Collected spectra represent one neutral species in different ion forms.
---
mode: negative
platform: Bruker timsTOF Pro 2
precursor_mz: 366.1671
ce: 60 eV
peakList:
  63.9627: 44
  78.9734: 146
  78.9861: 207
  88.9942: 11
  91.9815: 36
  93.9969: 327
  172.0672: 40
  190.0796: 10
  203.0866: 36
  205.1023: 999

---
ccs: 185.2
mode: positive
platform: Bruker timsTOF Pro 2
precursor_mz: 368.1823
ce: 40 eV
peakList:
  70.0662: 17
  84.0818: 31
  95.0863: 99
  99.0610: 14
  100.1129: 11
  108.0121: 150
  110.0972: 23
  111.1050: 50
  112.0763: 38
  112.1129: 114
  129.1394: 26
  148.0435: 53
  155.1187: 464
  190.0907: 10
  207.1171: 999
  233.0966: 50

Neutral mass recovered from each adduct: 367.1744 from 366.1671 as [M-H]-; 367.1750 from 368.1823 as [M+H]+.
{"formula": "C15H27F2N3O3S", "fragments": "from the [M-H]- precursor, 205.1023 C8H17N2O2S-, 93.9969 CH4NO2S-, 78.9861 CH3O2S-, 78.9734 HNO2S-, 63.9627 O2S-", "smiles": "CS(=O)(=O)NCCC1CCCCN1C(=O)NC1CCC(F)(F)CC1"}
